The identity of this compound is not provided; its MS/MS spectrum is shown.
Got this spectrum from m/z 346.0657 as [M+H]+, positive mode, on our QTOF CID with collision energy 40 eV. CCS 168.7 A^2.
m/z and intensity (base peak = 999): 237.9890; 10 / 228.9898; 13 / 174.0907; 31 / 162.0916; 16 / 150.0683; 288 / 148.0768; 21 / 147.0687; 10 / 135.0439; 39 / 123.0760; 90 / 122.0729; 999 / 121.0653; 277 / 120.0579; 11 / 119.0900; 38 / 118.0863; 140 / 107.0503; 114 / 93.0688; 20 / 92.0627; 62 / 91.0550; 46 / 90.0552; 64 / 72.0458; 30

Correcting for [M+H]+, the parent compound comes out at 346.0657 - 1.0073 = 345.0584 Da.
Allowing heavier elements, C14H20BrNO4 fits at +2.5 ppm (RDBE 5).
The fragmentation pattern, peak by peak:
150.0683 C9H10O2+, loss of C5H11BrNO2
122.0729 C8H10O+, loss of C6H11BrNO3
121.0653 C8H9O+, loss of C6H12BrNO3
118.0863 C5H12NO2+, loss of C9H9BrO2
107.0503 C7H7O+, loss of C7H14BrNO3
91.0550 C7H7+, loss of C7H14BrNO4; benzyl/tropylium
90.0552 C3H8NO2+, loss of C11H13BrO2
We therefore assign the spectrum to CCOCC(=O)N(C)C(CO)c1cc(OC)ccc1Br, a compound of formula C14H20BrNO4.
